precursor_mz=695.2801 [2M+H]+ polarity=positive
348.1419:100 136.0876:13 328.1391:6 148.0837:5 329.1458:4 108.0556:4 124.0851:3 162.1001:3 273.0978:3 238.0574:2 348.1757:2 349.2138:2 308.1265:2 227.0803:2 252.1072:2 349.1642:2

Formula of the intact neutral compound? C17H16F3N5. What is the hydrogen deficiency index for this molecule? 11. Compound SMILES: N#Cc1ccc(N2CCCN(c3cccnn3)CC2)cc1C(F)(F)F. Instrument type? Bruker timsTOF Pro 2. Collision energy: 60 eV. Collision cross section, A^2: 238.3.
